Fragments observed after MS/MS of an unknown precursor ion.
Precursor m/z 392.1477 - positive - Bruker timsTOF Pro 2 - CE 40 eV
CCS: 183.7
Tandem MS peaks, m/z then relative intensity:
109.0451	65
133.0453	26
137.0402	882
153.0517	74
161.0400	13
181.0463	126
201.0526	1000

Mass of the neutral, [M+H]+ basis: 392.1477 - 1.0073 = 391.1404 Da
Accurate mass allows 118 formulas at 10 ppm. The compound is C21H20F3NO3 (+2.3 ppm, 11 rings plus double bonds).
With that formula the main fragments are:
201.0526 C10H8F3O+, loss of C11H13NO2
181.0463 C10H7F2O+, loss of C11H14FNO2
For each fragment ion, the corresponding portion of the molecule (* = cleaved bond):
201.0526 *C(=O)c1ccccc1CCC(F)(F)F
Verdict: rac-(3R,4S)-4-phenyl-1-[2-(3,3,3-trifluoropropyl)benzoyl]pyrrolidine-3-carboxylic acid, formula C21H20F3NO3, SMILES c1ccc(CCC(F)(F)F)c(C(=O)N2CC(C(=O)O)C(c3ccccc3)C2)c1.
